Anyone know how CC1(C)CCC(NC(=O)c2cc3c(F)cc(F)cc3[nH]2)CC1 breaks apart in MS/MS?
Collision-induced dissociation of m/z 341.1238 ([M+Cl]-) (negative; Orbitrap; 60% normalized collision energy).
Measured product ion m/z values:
152.031 (100, C8H4F2N-), 305.146 (6, C17H19F2N2O-), 132.025 (3, C8H3FN-)
